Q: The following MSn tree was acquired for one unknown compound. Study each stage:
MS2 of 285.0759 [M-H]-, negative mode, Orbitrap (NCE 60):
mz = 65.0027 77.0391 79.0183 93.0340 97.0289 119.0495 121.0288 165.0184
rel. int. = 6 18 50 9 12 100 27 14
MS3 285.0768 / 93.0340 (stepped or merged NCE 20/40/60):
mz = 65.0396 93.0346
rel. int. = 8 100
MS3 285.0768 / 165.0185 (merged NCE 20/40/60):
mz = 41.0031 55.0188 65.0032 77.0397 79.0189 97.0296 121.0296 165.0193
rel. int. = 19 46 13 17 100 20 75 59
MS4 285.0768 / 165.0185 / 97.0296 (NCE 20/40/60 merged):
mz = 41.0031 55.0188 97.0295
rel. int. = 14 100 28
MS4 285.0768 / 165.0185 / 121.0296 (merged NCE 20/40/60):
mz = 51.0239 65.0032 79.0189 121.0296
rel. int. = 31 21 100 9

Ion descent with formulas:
C16H13O5-, minus C10H8O4 gives C6H5O-
C16H13O5-, minus C8H8O gives C8H5O4-, minus C3O2 gives C5H5O2-
C16H13O5-, minus C8H8O gives C8H5O4-, minus CO2 gives C7H5O2-
{"formula": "C16H14O5", "class": "Phenylpropanoids and polyketides / Flavonoids", "np_class": "Shikimates and Phenylpropanoids; Flavonoids", "smiles": "Cc1c(O)cc2c(c1O)C(=O)CC(c1ccc(O)cc1)O2", "name": "Poriol"}
